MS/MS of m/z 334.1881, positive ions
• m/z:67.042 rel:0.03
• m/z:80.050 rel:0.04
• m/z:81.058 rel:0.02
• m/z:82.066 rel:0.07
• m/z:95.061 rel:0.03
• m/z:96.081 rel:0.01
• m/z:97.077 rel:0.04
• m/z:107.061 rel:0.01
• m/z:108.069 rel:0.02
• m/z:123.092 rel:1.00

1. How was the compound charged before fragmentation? [M+H]+
2. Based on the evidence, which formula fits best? C16H23N5O3
3. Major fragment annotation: 123.092 C7H11N2+; 97.077 C5H9N2+; 95.061 C5H7N2+; 82.066 C5H8N+; 80.050 C5H6N+
4. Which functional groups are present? amide; pyrazole
5. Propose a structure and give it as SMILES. Cc1noc(COC2CN(C(=O)CC(C)c3c(C)n[nH]c3C)C2)n1
6. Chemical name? 3-(3,5-dimethyl-1H-pyrazol-4-yl)-1-{3-[(3-methyl-1,2,4-oxadiazol-5-yl)methoxy]azetidin-1-yl}butan-1-one
7. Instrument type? Bruker timsTOF Pro 2
8. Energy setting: 60 eV
9. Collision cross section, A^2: 173.3
